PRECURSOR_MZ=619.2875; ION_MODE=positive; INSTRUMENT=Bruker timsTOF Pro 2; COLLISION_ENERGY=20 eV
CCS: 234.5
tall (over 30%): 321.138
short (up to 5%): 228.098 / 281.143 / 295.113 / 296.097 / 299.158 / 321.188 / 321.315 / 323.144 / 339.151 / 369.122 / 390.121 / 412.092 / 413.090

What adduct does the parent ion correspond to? [2M+Na]+
Candidate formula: C15H20F2N2O2
